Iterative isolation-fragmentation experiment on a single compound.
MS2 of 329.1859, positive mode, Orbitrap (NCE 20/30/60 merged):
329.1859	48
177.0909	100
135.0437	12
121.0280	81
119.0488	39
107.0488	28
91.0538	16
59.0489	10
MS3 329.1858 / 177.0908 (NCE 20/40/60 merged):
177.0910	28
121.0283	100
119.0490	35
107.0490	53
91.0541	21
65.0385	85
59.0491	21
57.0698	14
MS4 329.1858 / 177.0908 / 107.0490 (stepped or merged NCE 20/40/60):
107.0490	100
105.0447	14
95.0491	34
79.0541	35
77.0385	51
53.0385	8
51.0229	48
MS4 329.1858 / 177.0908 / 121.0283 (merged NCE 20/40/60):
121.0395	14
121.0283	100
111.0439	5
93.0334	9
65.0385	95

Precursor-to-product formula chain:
C19H25N2O3+, minus C8H12N2O gives C11H13O2+, minus C4H6O gives C7H7O+
C19H25N2O3+, minus C8H12N2O gives C11H13O2+, minus C4H8 gives C7H5O2+
Which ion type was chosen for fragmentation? [M+H]+
Best-fit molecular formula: C19H24N2O3
Elucidated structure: CCCCOc1ccccc1C(=O)Nc1onc2c1CC(C)CC2
